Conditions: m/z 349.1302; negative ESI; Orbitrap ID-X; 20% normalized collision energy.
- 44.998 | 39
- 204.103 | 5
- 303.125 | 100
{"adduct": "[M+HCOO]-", "neutral_mass": "304.1324", "formula": "C18H16N4O", "fragments": "303.125 C18H15N4O-", "groups": "amide; benzene ring; indole; imidazole", "name": "N-[(1-METHYL-1H-1,3-BENZODIAZOL-5-YL)METHYL]-1H-INDOLE-6-CARBOXAMIDE", "smiles": "Cn1cnc2cc(CNC(=O)c3ccc4cc[nH]c4c3)ccc21"}
